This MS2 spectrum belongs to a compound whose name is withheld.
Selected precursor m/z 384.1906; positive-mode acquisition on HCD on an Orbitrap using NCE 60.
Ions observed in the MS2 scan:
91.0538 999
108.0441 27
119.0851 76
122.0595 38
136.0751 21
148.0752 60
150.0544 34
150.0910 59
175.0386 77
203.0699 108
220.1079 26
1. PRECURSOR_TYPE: [M+NH4]+
2. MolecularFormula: C21H22N2O4
3. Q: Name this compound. 5-ETHOXY-2-METHYL-N-[4-(N-METHYLACETAMIDO)PHENYL]-1-BENZOFURAN-3-CARBOXAMIDE
4. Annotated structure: CCOc1ccc2oc(C)c(C(=O)Nc3ccc(N(C)C(C)=O)cc3)c2c1
